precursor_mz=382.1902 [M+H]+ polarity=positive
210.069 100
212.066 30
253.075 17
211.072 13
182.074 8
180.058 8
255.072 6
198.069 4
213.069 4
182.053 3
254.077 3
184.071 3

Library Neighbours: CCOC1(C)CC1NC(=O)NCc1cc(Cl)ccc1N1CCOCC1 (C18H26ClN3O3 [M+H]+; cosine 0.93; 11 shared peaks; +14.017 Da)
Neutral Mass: 381.1819
Formula: C19H28ClN3O3
Fragments: 253.075 C12H14ClN2O2+; 210.069 C11H13ClNO+; 198.069 C10H13ClNO+; 182.074 C10H13ClN+; 180.058 C10H11ClN+
Smiles: CC1(C)OCCC1CNC(=O)NCc1cc(Cl)ccc1N1CCOCC1
Name: 1-{[5-chloro-2-(morpholin-4-yl)phenyl]methyl}-3-[(2,2-dimethyloxolan-3-yl)methyl]urea
Instrument: Bruker timsTOF Pro 2
Collision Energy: 40 eV
Ccs: 194.8
